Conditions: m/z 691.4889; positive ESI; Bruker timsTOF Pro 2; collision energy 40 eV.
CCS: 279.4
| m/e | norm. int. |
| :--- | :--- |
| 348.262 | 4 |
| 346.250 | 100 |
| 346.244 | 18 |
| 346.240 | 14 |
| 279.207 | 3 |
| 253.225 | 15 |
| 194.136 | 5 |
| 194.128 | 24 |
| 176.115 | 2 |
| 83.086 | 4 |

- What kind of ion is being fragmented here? [2M+H]+
- So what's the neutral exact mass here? 345.2416
- Molecular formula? C20H31N3O2
- What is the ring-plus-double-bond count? 7
- Contained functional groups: amide; piperidine
- Identify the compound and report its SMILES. CC(C)C1CCC(C(=O)N2CCC(NC(=O)c3ccc[nH]3)CC2)CC1
- What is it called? N-{1-[(1r,4r)-4-(propan-2-yl)cyclohexanecarbonyl]piperidin-4-yl}-1H-pyrrole-2-carboxamide
